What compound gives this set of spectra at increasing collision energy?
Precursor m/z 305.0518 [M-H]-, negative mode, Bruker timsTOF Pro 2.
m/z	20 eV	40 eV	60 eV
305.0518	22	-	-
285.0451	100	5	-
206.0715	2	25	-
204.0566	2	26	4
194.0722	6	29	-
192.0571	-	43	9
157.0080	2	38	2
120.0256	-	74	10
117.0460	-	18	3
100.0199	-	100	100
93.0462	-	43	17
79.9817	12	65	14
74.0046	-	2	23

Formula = C13H11FN4O2S
Name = 2-{[(4-cyano-2-fluorophenyl)methyl]amino}pyridine-3-sulfonamide
Smiles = N#Cc1ccc(CNc2ncccc2S(N)(=O)=O)c(F)c1
